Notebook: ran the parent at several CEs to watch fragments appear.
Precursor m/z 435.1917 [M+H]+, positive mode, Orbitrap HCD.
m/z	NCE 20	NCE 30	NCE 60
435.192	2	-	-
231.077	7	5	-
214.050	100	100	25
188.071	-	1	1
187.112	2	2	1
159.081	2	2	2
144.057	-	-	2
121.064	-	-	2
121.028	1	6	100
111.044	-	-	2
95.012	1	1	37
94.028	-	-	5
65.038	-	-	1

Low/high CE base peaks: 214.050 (C12H8NO3+) / 121.028 (C7H5O2+).
FRAGMENTS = 214.050 C12H8NO3+; 121.028 C7H5O2+; 95.012 C5H3O2+
FORMULA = C25H26N2O5
CLASS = Benzene and substituted derivatives / Anilides
SMILES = COc1ccc(C2(CNC(=O)c3ccc(NC(=O)c4ccco4)cc3)CCOCC2)cc1
